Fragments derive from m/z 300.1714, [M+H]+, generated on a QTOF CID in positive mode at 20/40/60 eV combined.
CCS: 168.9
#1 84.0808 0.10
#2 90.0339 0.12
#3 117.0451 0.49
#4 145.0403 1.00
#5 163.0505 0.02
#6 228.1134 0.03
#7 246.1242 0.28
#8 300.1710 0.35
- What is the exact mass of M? 299.1634
- Formula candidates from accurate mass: C17H21N3O2 (+2.5 ppm), C11H23F2N3O4 (-5.1 ppm), C10H18FN9O (+7.7 ppm); 22 CHNOPSFCl formulas within 10 ppm
- Which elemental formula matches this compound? C17H21N3O2
- Main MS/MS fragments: 246.1242 C13H16N3O2+, 145.0403 C8H5N2O+, 117.0451 C7H5N2+
- Do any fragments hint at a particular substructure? 84.0808 = tetrahydropyridinium (piperidine type)
- SMILES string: O=C(c1cccc2[nH]cnc12)N1CCCC(OCC2CC2)C1
